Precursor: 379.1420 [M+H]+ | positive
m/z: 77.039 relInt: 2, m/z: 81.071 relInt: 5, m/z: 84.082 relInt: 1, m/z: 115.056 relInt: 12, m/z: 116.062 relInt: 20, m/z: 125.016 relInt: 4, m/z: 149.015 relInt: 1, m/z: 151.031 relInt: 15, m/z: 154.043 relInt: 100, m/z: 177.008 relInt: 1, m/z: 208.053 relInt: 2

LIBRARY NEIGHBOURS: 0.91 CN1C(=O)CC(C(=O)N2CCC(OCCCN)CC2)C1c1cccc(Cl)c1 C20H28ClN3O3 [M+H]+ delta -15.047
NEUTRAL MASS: 378.1346
FORMULA: C19H23ClN2O4
SMILES: c1c(Cl)cccc1C1C(C(=O)NC2CCC(C(=O)O)CC2)CC(=O)N1C
INSTRUMENT: Bruker timsTOF Pro 2
COLLISION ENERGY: 60 eV
CCS: 202.0
